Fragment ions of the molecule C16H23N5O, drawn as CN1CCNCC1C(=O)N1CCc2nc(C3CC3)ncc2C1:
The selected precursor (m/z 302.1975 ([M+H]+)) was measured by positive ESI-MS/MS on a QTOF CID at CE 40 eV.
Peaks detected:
m/z 70.0657 (13) "C4H8N+" | 84.0687 (6) "C4H8N2+" | 99.0921 (100) "C5H11N2+".
CCS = 180.5
